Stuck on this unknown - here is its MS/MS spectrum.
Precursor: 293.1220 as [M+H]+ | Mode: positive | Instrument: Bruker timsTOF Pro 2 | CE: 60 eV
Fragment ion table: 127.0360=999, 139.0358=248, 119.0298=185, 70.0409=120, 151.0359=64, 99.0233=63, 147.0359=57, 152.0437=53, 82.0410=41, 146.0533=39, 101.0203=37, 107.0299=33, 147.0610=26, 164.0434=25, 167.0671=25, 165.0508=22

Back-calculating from [M+H]+, 293.1220 - 1.0073 yields a neutral mass of 292.1147 Da.
Candidates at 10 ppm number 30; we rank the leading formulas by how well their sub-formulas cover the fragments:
C14H14F2N4O +4.0 ppm, 100%
C7H11F3N10 +9.2 ppm, 97%
C9H12N10O2 +0.9 ppm, 86%
C14H14F2N4O accounts for the largest share of fragment intensity and is selected (+4.0 ppm, RDBE 9).
Key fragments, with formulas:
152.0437 C9H6F2+, loss of C5H9N4O
151.0359 C9H5F2+, loss of C5H10N4O
139.0358 C8H5F2+, loss of C6H10N4O
127.0360 C7H5F2+, loss of C7H10N4O
70.0409 C2H4N3+, loss of C12H11F2NO
Explained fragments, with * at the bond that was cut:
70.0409 *n1ccnn1
Formula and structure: C14H14F2N4O; O=C(Cn1ccnn1)NC1(c2ccc(F)cc2F)CCC1
A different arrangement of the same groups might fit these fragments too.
